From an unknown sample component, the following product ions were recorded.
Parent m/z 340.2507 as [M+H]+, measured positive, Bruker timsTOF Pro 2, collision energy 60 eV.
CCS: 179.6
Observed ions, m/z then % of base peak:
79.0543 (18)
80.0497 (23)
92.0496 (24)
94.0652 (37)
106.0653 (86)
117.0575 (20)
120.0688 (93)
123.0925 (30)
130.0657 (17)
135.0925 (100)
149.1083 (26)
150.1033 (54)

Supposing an [M+H]+ ion, M works out to 340.2507 - 1.0073 = 339.2434 Da.
10 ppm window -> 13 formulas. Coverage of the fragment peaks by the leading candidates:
C17H30FN5O 0.0 ppm, 97%
C19H34ClN3 -2.1 ppm, 93%
C20H29N5 +3.3 ppm, 100%
C17H33N5S -6.6 ppm, 97%
Best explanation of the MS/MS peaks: C20H29N5 (+3.3 ppm, RDBE 9).
Product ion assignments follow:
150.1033 C8H12N3+, loss of C12H18N2
149.1083 C9H13N2+, loss of C11H17N3
135.0925 C8H11N2+, loss of C12H19N3
123.0925 C7H11N2+, loss of C13H19N3
120.0688 C7H8N2+, loss of C13H22N3
106.0653 C7H8N+, loss of C13H22N4
94.0652 C6H8N+, loss of C14H22N4
92.0496 C6H6N+, loss of C14H24N4
80.0497 C5H6N+, loss of C15H24N4
Substructure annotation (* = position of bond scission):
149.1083 *CCN(C)C(*)c1cccnc1
135.0925 *Cc1ccnc(N(C)C)c1
123.0925 *c1ccnc(N(C)C)c1
120.0688 *c1ccnc(N(C)C)c1
Confirmed: CN(Cc1ccnc(N(C)C)c1)CC1CCN(C)C1c1cccnc1 (C20H29N5).
